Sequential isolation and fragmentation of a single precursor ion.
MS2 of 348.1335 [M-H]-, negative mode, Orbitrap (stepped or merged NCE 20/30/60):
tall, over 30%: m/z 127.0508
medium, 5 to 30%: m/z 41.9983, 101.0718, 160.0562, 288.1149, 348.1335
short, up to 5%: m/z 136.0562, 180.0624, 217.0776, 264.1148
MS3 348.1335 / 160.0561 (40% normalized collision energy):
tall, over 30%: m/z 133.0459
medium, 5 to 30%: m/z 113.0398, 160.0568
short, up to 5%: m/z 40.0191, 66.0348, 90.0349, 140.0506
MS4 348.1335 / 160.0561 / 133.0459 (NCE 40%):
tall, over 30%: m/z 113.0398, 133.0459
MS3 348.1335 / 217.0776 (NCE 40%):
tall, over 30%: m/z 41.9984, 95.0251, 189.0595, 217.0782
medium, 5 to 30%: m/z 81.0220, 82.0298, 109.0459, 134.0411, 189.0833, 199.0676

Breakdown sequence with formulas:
C15H18F4N3O2-, minus C5H11F3N2O2 gives C10H7FN-, minus CHN gives C9H6F-
FORMULA	C15H19F4N3O2
SMILES	C(C)NC(=O)CNC(=O)C(NCC(F)(F)F)c1ccc(F)cc1C
